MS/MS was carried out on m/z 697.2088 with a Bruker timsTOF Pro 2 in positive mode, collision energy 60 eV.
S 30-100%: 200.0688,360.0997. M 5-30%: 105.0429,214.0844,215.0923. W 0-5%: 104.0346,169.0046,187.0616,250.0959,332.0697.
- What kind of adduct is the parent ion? [2M+Na]+
- Exact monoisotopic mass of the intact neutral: 337.1096
- Proposed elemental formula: C15H19N3O4S
- What's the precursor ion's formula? C30H38N6NaO8S2+
- Annotated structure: CCOC(=O)c1ccccc1N(CC)S(=O)(=O)c1cn(C)cn1
